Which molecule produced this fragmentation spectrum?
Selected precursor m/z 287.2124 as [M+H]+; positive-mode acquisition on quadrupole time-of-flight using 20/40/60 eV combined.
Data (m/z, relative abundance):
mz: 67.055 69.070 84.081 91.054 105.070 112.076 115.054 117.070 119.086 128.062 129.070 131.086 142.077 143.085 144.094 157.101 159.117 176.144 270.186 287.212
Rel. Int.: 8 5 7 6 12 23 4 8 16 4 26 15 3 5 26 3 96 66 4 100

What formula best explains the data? C18H26N2O
SMILES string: NC1CCC(C(=O)N2CCCC2c2ccc(C)c(C)c2)C1
